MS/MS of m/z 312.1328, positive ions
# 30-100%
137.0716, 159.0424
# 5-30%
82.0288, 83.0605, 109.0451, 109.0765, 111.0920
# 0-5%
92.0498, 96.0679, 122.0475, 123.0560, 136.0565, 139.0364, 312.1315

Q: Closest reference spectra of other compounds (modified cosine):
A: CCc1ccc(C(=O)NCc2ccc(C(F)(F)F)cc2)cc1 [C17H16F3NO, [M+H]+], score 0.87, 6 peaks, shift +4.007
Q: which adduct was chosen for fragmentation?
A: [M+H]+
Q: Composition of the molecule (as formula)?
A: C15H16F3N3O
Q: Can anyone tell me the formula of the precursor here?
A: C15H17F3N3O+
Q: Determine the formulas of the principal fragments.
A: 159.0424 C8H6F3+; 137.0716 C7H9N2O+; 111.0920 C6H11N2+
Q: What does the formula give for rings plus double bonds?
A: 8
Q: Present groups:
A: amide; benzene ring; pyrazole; trifluoromethyl
Q: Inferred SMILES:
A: CCc1nn(C)cc1C(=O)NCc1ccccc1C(F)(F)F
Q: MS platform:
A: Bruker timsTOF Pro 2
Q: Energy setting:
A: 40 eV
Q: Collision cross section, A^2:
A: 172.3
